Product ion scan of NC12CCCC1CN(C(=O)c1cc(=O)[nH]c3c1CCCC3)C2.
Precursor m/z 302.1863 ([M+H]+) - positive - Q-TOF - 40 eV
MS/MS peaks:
79.055 4
93.070 3
120.045 4
120.081 37
130.066 8
148.076 46
176.071 100
285.160 19
